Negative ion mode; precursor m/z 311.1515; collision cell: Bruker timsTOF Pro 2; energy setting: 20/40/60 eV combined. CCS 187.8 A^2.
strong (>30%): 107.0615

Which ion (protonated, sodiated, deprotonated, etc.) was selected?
[M-H]-
Formula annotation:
C17H20N4O2
Structure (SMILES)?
Cc1cc(NC(=O)NC2CCCOC2c2ccncc2)ccn1
